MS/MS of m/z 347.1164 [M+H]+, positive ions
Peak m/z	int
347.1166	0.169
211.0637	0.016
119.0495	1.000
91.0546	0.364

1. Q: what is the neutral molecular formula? C18H19ClN2O3
2. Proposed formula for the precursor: C18H20ClN2O3+
3. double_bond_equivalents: 10
4. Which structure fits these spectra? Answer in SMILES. Cc1ccc(C(=O)N2CCC(NC(=O)c3ccc(Cl)o3)CC2)cc1
5. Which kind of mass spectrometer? Bruker timsTOF Pro 2
6. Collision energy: 20/40/60 eV combined
7. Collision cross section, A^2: 185.9
